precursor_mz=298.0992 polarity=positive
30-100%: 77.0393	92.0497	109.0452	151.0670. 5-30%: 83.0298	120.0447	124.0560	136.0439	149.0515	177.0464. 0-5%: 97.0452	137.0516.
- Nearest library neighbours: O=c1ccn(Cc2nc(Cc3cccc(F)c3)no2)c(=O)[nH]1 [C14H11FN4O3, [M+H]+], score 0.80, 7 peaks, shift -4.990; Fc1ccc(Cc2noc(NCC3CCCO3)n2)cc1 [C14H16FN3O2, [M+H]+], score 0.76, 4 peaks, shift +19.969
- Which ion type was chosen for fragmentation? [M+H]+
- Monoisotopic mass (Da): 297.0914
- What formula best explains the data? C16H12FN3O2
- Substructures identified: amide, benzene ring, aryl fluoride
- Proposed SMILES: Cc1ccc(-c2noc(C(=O)Nc3ccccc3)n2)cc1F
- Which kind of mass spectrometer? Bruker timsTOF Pro 2
- Which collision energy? 40 eV
- Collision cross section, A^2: 249.4
